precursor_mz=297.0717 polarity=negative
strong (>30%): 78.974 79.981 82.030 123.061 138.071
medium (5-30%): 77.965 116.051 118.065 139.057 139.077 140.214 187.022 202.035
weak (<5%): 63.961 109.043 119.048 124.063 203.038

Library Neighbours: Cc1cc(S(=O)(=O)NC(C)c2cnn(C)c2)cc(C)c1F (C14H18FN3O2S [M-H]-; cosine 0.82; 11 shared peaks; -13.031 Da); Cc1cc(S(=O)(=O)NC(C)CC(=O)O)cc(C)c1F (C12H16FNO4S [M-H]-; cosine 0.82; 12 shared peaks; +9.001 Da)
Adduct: [M-H]-
Candidate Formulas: C13H15FN2O3S (+0.8 ppm), C9H14N8S2 (+2.3 ppm), C14H8F2N6 (+3.8 ppm), C21H14S (-8.9 ppm); 53 CHNOPSFCl formulas within 10 ppm
Formula: C13H15FN2O3S
Fragments: 123.061 C8H8F-; 82.030 C4H4NO-; 79.981 H2NO2S-; 78.974 HNO2S-; 77.965 NO2S-
Name: 4-fluoro-3,5-dimethyl-N-[(4-methyl-1,3-oxazol-5-yl)methyl]benzene-1-sulfonamide
Smiles: Cc1cc(S(=O)(=O)NCc2ocnc2C)cc(C)c1F
Instrument: Bruker timsTOF Pro 2
Collision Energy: 60 eV
Ccs: 166.8
